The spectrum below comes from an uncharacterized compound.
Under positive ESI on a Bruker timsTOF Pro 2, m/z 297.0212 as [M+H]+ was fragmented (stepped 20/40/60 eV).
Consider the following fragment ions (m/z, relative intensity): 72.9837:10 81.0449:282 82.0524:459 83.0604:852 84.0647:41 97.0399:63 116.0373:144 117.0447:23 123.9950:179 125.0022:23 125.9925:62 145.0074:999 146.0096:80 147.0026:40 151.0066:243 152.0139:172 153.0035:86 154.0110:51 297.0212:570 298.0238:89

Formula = C11H9ClN4O2S
Smiles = Cn1cc(S(=O)(=O)Nc2cc(Cl)ccc2C#N)cn1
